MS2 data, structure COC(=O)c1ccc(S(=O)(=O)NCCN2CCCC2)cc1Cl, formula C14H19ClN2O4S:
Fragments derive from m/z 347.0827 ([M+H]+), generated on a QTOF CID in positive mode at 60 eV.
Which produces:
Tall: 98.9998 / 154.9899 [C7H4ClO2+]. Medium: 72.9840 / 84.0810 [C5H10N+] / 136.9794 [C7H2ClO+] / 182.9966. Short: 86.0966 [C5H12N+] / 98.0963 [C6H12N+].
